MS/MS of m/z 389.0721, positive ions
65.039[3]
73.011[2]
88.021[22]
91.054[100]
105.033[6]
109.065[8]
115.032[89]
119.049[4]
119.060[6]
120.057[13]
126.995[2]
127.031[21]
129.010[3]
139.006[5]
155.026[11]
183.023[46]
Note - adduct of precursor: [M+H]+. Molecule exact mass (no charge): 388.0648. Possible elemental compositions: C19H17ClN2O3S (0.0 ppm), C26H13O2P (-1.3 ppm), C10H10F6N8S (-1.3 ppm), C15H20Cl2F2O5 (-2.0 ppm), C9H17F4N2O8P (-2.7 ppm); 110 CHNOPSFCl formulas within 5 ppm. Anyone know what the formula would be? C19H17ClN2O3S. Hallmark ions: 91.054 = benzyl/tropylium. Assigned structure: O=c1[nH]c(SCCOc2ccc(Cl)cc2)nc(O)c1Cc1ccccc1. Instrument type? Orbitrap ID-X. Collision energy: 60% (normalized).
